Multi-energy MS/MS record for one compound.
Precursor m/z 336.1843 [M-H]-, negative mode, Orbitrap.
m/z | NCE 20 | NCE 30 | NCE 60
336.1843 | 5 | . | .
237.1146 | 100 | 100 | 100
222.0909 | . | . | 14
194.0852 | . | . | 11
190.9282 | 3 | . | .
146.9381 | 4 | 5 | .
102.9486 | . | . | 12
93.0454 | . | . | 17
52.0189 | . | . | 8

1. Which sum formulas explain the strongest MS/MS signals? 237.1146 C14H13N4-, 222.0909 C13H10N4-
2. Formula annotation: C19H23N5O
3. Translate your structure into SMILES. CCCCNC(=O)Cc1c(C)nc2nc(-c3ccccc3)nn2c1C
4. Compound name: N-BUTYL-2-{5,7-DIMETHYL-2-PHENYL-[1,2,4]TRIAZOLO[1,5-A]PYRIMIDIN-6-YL}ACETAMIDE
